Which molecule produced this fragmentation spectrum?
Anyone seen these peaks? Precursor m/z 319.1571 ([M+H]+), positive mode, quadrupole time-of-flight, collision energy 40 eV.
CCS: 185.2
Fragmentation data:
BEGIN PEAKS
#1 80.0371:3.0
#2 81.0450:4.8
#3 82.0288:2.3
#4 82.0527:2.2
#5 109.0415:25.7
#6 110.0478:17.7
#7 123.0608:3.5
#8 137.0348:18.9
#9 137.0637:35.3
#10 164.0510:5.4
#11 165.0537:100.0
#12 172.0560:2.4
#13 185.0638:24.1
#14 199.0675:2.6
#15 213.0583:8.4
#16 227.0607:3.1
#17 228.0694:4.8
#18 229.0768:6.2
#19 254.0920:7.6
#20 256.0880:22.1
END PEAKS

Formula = C16H19FN4O2
Groups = amide; methoxy; tertiary amine; benzene ring; aryl fluoride
Smiles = COc1ccc(C(=O)NCc2ccc(CN(C)C)c(F)c2)nn1
